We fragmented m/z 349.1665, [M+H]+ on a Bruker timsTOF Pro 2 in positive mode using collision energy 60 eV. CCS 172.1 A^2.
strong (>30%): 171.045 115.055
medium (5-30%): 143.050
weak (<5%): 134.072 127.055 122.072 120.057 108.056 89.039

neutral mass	348.1586
formula	C20H20N4O2
groups	amide, benzene ring, furan
smiles	O=C(c1occc1-c1ccccc1)N1CCCN(c2cccnn2)CC1
